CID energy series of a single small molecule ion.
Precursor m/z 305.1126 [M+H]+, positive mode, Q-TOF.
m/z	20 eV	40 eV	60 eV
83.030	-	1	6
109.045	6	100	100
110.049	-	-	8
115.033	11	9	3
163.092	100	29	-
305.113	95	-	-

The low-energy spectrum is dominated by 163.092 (C11H12F+), the high-energy spectrum by 109.045 (C7H6F+).
FRAGMENTS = 163.092 C11H12F+; 109.045 C7H6F+
FORMULA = C16H17FN2OS
SMILES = Cc1csc(NC(=O)C2(c3ccccc3F)CCCC2)n1
